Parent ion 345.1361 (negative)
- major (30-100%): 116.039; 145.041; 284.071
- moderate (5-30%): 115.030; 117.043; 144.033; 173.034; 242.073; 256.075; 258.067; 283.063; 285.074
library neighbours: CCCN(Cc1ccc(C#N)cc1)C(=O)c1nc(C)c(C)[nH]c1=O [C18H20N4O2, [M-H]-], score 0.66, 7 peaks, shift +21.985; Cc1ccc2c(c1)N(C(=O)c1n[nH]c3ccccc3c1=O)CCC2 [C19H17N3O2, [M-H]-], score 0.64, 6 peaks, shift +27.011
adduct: [M-H]-
candidate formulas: C13H18N10S (-0.8 ppm), C20H18N4O2 (+1.2 ppm), C20H26OS2 (+2.5 ppm), C15H16F2N8 (-9.3 ppm); 71 CHNOPSFCl formulas within 10 ppm
formula: C20H18N4O2
fragments: 283.063 C17H7N4O-; 258.067 C16H8N3O-; 173.034 C9H5N2O2-; 145.041 C8H5N2O-; 144.033 C8H4N2O-; 116.039 C7H4N2-; 115.030 C7H3N2-
smiles: O=C(c1n[nH]c2ccccc2c1=O)N(Cc1ccc(C#N)cc1)C(C)C
name: N-[(4-cyanophenyl)methyl]-4-oxo-N-(propan-2-yl)-1,4-dihydrocinnoline-3-carboxamide
instrument: Bruker timsTOF Pro 2
collision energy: 40 eV
ccs: 186.2
